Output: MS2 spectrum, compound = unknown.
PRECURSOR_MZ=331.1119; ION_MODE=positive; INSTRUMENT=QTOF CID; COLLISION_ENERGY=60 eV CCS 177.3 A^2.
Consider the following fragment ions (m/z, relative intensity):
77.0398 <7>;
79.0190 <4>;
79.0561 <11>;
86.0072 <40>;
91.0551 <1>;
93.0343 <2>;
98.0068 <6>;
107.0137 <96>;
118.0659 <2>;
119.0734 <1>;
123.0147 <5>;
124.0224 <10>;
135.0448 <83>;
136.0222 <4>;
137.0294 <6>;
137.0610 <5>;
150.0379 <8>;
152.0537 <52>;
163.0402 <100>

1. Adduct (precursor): [M+H]+
2. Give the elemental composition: C17H18N2O3S
3. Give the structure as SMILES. O=C(NC1(c2nccs2)CCCC1)c1ccc2c(c1)OCCO2
